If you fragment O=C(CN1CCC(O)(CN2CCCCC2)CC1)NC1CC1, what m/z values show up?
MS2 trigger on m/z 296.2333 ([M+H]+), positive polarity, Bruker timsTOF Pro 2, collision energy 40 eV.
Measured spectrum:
masses = [108.082, 195.150, 211.145, 152.144, 150.129, 193.135, 110.097, 98.061, 96.082, 84.082, 124.113, 98.097]
heights = [1000, 708, 676, 650, 628, 488, 418, 227, 159, 111, 109, 104]
Ion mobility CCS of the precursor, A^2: 172.2
